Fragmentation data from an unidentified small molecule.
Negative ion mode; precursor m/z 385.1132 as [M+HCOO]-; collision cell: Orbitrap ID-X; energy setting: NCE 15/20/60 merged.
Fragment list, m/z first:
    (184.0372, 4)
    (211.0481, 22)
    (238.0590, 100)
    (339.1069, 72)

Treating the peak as [M+HCOO]- leaves a neutral of 385.1132 - 44.9982 = 340.1150 Da.
Mass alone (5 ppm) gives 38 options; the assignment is C15H15F3N4O2, error +0.8 ppm, RDBE 9.
Interpreting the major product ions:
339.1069 C15H14F3N4O2-, loss of formic acid from the adduct (CH2O2)
238.0590 C11H7F3N3-, loss of C5H9NO4
Substructures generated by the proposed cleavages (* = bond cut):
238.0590 *Nc1cnc(-c2cccc(C(F)(F)F)c2)cn1
Solution: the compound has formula C15H15F3N4O2 and SMILES CC(CO)NC(=O)Nc1cnc(-c2cccc(C(F)(F)F)c2)cn1.
